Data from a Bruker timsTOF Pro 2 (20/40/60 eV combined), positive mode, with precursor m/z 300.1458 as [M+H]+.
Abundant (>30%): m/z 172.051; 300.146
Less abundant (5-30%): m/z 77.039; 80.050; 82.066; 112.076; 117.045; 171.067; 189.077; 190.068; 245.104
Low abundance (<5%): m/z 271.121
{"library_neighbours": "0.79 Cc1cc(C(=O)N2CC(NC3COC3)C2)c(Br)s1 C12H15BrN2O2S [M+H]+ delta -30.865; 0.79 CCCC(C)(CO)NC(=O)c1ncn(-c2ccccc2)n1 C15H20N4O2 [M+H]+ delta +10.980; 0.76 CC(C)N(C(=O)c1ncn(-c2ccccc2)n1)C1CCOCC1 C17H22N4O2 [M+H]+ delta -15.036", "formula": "C15H17N5O2", "precursor_ion": "C15H18N5O2+", "fragments": "189.077 C9H9N4O+; 172.051 C9H6N3O+; 112.076 C6H10NO+; 82.066 C5H8N+; 77.039 C6H5+", "smiles": "O=C(c1ncn(-c2ccccc2)n1)N1CC(NC2COC2)C1", "name": "N-(oxetan-3-yl)-1-(1-phenyl-1H-1,2,4-triazole-3-carbonyl)azetidin-3-amine"}
